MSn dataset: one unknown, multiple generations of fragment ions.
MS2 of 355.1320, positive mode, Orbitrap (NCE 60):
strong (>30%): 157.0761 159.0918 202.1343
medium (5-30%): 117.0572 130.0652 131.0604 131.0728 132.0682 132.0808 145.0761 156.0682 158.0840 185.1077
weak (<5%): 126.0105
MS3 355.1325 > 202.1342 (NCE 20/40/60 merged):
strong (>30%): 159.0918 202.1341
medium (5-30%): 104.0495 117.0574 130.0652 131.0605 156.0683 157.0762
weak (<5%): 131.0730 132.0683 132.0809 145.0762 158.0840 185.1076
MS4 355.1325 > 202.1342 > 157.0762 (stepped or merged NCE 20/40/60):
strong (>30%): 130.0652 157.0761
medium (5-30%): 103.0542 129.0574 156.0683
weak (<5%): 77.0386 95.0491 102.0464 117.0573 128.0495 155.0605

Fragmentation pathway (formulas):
C19H20ClN4O+ -(C7H4ClNO)-> C12H16N3+ -(C2H7N)-> C10H9N2+
ADDUCT: [M+H]+
FORMULA: C19H19ClN4O
SMILES: O=C(Nc1ccc(Cl)cc1)N1CCN(c2cccc3[nH]ccc23)CC1
